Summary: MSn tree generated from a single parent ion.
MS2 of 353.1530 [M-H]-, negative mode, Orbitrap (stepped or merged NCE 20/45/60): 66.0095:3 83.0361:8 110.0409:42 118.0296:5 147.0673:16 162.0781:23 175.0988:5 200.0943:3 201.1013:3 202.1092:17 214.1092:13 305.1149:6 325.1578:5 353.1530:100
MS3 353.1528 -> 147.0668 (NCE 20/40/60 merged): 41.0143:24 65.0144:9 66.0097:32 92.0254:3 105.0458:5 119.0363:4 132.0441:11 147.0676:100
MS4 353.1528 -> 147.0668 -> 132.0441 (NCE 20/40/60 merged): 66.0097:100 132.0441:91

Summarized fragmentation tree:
C18H18FN6O- -(C11H11FN2O)-> C7H7N4- -(CH3)-> C6H4N4-
Which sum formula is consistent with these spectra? C18H19FN6O. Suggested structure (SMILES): CCc1cc(NC2CCCN(c3ccccc3F)C2=O)n2ncnc2n1.
